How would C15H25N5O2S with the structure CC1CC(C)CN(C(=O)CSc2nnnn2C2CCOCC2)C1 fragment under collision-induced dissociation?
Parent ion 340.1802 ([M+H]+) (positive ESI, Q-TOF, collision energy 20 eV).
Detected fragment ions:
m/z (Th), int
112.113, 4
114.129, 19
140.108, 3
143.003, 4
144.085, 48
146.081, 3
186.096, 100
188.093, 6
213.106, 2
227.060, 20
256.123, 7
340.181, 48
CCS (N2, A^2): 184.2
